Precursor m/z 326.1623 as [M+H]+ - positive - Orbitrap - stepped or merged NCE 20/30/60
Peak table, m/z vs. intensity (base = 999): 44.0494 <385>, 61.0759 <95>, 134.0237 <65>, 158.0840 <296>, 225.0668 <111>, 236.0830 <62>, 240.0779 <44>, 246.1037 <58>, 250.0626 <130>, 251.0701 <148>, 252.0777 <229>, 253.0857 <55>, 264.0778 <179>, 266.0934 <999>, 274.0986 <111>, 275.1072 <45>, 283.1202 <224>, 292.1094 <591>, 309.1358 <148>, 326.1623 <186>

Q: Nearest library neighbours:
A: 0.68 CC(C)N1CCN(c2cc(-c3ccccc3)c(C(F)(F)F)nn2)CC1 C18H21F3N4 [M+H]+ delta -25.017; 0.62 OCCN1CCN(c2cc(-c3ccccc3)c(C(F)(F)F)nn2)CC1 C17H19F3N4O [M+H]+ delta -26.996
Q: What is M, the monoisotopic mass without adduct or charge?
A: 325.1539
Q: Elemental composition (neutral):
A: C17H19N5O2
Q: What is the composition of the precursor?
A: C17H20N5O2+
Q: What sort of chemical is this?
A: Isoquinolines and derivatives / Isoquinoline quinones
Q: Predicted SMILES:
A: NCCNc1ccc(NCCN)c2c1C(=O)c1ccncc1C2=O
Q: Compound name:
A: Pixantrone
